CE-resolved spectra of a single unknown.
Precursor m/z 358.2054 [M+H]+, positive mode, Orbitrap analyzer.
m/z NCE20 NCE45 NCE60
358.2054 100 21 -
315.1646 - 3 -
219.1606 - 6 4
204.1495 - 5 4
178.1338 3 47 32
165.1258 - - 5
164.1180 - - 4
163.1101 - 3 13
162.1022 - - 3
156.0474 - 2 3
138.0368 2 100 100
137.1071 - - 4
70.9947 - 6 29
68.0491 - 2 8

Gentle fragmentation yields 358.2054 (C19H28N5S+) as the main ion, while stronger fragmentation makes 138.0368 (C7H8NS+) the main ion.
Interpreted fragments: 178.1338 C10H16N3+; 163.1101 C9H13N3+; 138.0368 C7H8NS+
Give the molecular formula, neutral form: C19H27N5S
Tentative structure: CC(C)(C)c1cc(N2CCN(Cc3csc(C4CC4)n3)CC2)ncn1
